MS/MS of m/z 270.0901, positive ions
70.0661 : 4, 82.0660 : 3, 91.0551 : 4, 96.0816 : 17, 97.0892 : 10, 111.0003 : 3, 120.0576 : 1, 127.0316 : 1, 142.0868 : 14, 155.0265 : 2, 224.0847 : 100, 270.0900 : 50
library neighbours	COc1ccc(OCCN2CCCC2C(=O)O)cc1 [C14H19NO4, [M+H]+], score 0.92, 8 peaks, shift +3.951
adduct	[M+H]+
formula	C13H16ClNO3
smiles	O=C(O)C1CCCN1CCOc1ccc(Cl)cc1
instrument	Bruker timsTOF Pro 2
collision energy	stepped 20/40/60 eV
